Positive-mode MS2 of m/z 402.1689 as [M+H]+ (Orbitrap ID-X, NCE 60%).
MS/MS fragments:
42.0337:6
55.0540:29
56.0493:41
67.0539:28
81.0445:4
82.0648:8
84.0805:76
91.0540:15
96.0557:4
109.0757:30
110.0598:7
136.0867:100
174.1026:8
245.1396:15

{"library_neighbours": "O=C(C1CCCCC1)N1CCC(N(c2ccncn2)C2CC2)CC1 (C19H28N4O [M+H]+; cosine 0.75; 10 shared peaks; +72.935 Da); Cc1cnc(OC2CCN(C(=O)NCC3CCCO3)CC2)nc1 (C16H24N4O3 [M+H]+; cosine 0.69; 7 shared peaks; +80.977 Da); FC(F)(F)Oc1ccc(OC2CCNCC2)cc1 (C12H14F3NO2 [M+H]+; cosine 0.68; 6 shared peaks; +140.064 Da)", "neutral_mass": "401.1619", "formula": "C20H24ClN5O2", "precursor_ion": "C20H25ClN5O2+", "diagnostic_ions": "84.0805 = tetrahydropyridinium (piperidine type)", "groups": "methoxy, urea, benzene ring, piperidine, pyrimidine, aryl chloride", "smiles": "COc1ccc(Cl)cc1NC(=O)N1CCC(N(c2ccncn2)C2CC2)CC1"}
